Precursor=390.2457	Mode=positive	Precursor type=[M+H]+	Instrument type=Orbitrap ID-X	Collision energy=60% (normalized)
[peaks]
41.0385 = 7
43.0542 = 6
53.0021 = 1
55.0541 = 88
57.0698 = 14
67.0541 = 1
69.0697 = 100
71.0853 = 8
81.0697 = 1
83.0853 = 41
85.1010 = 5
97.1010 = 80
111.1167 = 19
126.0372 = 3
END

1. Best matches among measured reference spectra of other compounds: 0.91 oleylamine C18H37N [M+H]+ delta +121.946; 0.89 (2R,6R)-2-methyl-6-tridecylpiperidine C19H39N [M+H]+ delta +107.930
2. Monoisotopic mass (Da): 389.2389
3. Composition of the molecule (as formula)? C23H35NO2S
4. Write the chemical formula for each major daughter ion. 97.1010 C7H13+, 69.0697 C5H9+, 55.0541 C4H7+
5. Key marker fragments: 57.0698 = butyl cation
6. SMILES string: CCC(CC)CC1(C(=O)Nc2ccccc2SC(=O)C(C)C)CCCCC1
7. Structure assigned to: Dalcetrapib
